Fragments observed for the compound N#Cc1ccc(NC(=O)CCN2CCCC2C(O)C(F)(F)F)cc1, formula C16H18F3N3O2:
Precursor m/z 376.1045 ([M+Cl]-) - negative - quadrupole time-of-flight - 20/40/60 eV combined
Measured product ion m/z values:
m/z (Th) = 68.997; 98.061; 117.046; 171.054; 171.058; 270.129; 340.126
RelativeIntensity = 4; 3; 100; 10; 29; 7; 63
ann = -; C5H8NO-; C7H5N2-; C10H7N2O-; -; -; C16H17F3N3O2-
Collision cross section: 179.8
